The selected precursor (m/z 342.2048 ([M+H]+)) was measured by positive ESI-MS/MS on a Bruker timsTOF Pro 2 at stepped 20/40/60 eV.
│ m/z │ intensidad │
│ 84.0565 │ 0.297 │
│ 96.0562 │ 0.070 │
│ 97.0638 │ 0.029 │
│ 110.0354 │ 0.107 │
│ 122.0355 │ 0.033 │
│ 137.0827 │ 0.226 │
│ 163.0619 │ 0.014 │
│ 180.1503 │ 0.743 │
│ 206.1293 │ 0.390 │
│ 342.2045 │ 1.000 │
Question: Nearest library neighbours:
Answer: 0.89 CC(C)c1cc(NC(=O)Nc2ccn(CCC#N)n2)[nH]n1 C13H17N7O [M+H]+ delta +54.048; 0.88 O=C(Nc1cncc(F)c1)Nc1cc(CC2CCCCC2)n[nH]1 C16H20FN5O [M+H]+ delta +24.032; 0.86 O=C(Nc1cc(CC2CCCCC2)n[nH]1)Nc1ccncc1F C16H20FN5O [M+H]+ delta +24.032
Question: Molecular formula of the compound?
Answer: C17H23N7O
Question: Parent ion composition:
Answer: C17H24N7O+
Question: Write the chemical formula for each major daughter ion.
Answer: 206.1293 C11H16N3O+, 180.1503 C10H18N3+, 137.0827 C6H9N4+, 122.0355 C5H4N3O+, 110.0354 C4H4N3O+, 96.0562 C4H6N3+, 84.0565 C3H6N3+
Question: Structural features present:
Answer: nitrile, urea, pyrazole
Question: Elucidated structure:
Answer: N#CCCn1ccc(NC(=O)Nc2cc(CC3CCCCC3)n[nH]2)n1
